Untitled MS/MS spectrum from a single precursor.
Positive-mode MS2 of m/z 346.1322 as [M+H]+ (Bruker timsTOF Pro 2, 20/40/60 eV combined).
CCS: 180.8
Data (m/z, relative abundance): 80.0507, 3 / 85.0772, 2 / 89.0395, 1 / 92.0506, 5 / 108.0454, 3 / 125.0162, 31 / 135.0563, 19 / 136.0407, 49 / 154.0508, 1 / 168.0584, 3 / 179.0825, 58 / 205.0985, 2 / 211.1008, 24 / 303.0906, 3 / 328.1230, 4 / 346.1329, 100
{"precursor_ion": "C18H21ClN3O2+", "fragments": "211.1008 C11H16ClN2+; 136.0407 C7H6NO2+; 125.0162 C7H6Cl+", "diagnostic_ions": "125.0162 = chlorobenzyl", "formula": "C18H20ClN3O2", "groups": "amide; tertiary amine; benzene ring; pyridine; piperazine; aryl chloride", "smiles": "Cc1cc(=O)c(C(=O)N2CCN(Cc3cccc(Cl)c3)CC2)c[nH]1"}
